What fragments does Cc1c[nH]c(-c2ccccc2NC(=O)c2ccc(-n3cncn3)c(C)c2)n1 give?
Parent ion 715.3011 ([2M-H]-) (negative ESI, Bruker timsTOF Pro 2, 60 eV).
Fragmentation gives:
357.1456: 100.0 "C20H17N6O-", 339.1370: 15.5 "C20H15N6-", 312.1282: 14.0
